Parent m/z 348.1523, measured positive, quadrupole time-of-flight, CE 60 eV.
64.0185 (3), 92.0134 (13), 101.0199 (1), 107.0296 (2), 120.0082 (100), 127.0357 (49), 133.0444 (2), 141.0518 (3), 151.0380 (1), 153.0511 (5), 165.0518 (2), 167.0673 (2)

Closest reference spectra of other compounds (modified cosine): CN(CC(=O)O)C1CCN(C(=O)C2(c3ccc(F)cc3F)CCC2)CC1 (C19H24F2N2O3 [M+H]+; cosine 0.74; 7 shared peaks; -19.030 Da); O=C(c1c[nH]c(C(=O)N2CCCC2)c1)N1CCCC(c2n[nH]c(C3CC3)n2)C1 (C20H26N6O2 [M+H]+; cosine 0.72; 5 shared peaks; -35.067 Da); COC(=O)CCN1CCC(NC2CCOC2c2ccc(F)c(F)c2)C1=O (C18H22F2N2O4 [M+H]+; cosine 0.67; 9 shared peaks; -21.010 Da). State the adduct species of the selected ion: [M+H]+. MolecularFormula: C18H19F2N3O2. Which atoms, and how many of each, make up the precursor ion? C18H20F2N3O2+. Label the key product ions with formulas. 153.0511 C9H7F2+, 127.0357 C7H5F2+, 120.0082 C6H2NO2+, 92.0134 C5H2NO+, 64.0185 C4H2N+. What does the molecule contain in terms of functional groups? amide; benzene ring; piperidine; aryl fluoride. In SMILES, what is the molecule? NC(=O)c1cc(C(=O)N2CCC(Cc3ccc(F)c(F)c3)CC2)c[nH]1.
